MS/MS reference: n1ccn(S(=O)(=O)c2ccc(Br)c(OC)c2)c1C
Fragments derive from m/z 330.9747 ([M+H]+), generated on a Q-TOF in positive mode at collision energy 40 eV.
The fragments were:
abundant: 77.0385	78.0464	154.9494	169.9383	184.9594	200.9544 | less abundant: 107.0125	171.9308
Collision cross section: 162.5
